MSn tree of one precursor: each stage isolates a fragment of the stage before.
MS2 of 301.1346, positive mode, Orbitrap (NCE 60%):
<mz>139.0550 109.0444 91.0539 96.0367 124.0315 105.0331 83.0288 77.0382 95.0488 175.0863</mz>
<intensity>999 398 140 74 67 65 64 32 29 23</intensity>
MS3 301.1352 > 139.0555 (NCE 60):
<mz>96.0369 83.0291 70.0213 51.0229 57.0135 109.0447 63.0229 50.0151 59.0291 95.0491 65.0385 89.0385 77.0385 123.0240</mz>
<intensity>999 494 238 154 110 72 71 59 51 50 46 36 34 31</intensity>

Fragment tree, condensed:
C17H18FN2O2+ -(C9H10N2O)-> C8H8FO+
Question: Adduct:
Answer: [M+H]+
Question: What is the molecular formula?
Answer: C17H17FN2O2
Question: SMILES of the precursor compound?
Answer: N(Cc1cccc(OC)c1F)c1ccc2c(c1)C(=O)NCC2
